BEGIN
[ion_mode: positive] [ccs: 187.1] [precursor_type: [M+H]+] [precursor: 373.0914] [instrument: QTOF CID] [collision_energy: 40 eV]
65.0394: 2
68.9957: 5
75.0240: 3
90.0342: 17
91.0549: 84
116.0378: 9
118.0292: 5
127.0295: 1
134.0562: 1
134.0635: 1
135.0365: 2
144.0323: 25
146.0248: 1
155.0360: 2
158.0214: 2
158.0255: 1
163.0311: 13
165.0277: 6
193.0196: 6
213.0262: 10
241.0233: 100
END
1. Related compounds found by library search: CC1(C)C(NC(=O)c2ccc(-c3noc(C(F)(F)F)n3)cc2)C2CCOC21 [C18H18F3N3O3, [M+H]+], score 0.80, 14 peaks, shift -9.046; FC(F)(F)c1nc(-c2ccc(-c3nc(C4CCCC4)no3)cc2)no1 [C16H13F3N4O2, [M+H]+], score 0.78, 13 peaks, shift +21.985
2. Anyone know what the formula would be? C18H11F3N4O2
3. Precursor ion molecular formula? C18H12F3N4O2+
4. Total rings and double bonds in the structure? 14
5. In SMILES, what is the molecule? FC(F)(F)c1nc(-c2ccc(-c3nc(Cc4ccccc4)no3)cc2)no1
